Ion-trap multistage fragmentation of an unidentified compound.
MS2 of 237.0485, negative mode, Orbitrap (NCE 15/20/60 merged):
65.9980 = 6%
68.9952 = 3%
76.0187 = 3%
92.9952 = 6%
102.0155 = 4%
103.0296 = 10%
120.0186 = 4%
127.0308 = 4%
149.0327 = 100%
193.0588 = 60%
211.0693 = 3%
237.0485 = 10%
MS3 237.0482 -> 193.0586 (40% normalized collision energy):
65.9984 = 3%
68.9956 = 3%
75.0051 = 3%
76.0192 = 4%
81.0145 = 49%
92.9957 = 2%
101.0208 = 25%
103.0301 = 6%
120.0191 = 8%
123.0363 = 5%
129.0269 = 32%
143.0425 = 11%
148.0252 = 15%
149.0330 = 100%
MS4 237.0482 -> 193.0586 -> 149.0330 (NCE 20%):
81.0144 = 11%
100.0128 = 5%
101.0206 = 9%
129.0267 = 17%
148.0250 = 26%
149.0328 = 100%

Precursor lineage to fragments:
C8H8F3N2O3- -(CO2)-> C7H8F3N2O- -(C2H4O)-> C5H4F3N2-
What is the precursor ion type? [M-H]-
What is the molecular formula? C8H9F3N2O3
Putative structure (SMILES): Cc1nn(CCO)c(C(F)(F)F)c1C(=O)O
